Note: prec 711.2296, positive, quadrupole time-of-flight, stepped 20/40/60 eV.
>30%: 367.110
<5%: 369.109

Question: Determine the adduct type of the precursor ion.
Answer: [2M+Na]+
Question: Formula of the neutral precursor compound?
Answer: C18H20N2O3S
